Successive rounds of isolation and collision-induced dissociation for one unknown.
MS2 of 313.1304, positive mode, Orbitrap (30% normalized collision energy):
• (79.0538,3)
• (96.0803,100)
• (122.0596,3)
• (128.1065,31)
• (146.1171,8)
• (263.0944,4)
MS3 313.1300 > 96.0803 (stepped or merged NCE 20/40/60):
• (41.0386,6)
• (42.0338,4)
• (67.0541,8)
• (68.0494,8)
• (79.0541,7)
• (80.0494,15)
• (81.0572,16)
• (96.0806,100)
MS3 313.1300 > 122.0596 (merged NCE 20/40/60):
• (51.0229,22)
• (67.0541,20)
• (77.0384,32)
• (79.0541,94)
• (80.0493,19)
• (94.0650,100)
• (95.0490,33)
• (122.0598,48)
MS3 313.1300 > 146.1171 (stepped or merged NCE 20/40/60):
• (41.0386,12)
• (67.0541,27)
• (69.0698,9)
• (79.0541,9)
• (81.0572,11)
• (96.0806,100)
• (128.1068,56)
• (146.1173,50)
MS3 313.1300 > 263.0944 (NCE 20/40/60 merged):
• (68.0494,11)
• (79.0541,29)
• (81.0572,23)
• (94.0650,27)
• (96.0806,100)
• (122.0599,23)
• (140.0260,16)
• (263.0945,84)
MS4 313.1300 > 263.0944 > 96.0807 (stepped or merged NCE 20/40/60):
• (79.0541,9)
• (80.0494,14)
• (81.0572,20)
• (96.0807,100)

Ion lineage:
C15H22ClN2O3+ -(C9H12ClNO3)-> C6H10N+
C15H22ClN2O3+ -(C8H14ClNO2)-> C7H8NO+
C15H22ClN2O3+ -(C8H6ClNO)-> C7H16NO2+
C15H22ClN2O3+ -(CH6O2)-> C14H16ClN2O+ -(C8H6ClNO)-> C6H10N+
- Selected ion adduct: [M+H]+
- What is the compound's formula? C15H21ClN2O3
- Structure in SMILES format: N1(C(=O)Nc2ccc(Cl)cc2C)CCC(O)(COC)CC1
